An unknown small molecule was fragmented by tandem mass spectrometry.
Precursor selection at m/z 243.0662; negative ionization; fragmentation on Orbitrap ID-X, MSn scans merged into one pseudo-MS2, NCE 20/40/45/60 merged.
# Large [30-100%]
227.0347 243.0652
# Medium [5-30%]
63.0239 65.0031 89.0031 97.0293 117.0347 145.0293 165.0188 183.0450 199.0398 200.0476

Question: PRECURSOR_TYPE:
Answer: [M-H]-
Question: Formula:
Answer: C14H12O4
Question: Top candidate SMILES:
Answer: COc1cc(O)c(C(=O)c2ccccc2)c(O)c1
Question: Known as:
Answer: Cotoin
Question: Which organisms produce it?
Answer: Garcinia virgata
